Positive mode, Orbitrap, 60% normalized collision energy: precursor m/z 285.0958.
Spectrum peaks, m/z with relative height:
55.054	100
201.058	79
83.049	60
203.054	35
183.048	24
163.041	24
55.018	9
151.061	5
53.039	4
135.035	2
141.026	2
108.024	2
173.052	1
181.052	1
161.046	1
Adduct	[M+H]+
Formula	C12H11F3N4O
Smiles	CC1CC1C(=O)Nc1n[nH]c2nc(C(F)(F)F)ccc12
